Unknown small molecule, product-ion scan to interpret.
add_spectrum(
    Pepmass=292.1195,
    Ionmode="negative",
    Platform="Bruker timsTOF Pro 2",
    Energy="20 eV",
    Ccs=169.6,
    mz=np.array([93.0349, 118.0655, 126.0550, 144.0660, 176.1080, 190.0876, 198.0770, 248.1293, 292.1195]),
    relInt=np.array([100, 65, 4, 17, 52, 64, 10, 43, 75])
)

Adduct [M-H]- -> M = 292.1195 + 1.0073 = 293.1268 Da
Mass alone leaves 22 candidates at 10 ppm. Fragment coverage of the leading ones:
C15H19NO5 +1.5 ppm, 100%
C9H20N5O4P +5.1 ppm, 100%
C8H16FN7O4 +6.8 ppm, 100%
Tie-break: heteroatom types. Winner C15H19NO5 (+1.5 ppm, RDBE 7); runner-up C9H20N5O4P needs more element kinds.
Breaking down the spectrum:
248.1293 C14H18NO3-, loss of carbon dioxide (CO2)
198.0770 C9H12NO4-, loss of C6H6O
190.0876 C11H12NO2-, loss of C4H6O3
176.1080 C11H14NO-, loss of C4H4O4
144.0660 C6H10NO3-, loss of C9H8O2
118.0655 C8H8N-, loss of C7H10O5
93.0349 C6H5O-, loss of C9H13NO4
Substructures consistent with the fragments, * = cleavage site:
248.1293 *CC1COCCN1C(=O)C(C)Oc1ccccc1
198.0770 *C(C)C(=O)N1CCOCC1CC(=O)O
190.0876 *CCN(*)C(=O)C(C)Oc1ccccc1
144.0660 *N1CCOCC1CC(=O)O
The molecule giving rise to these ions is CC(Oc1ccccc1)C(=O)N1CCOCC1CC(=O)O (C15H19NO5).
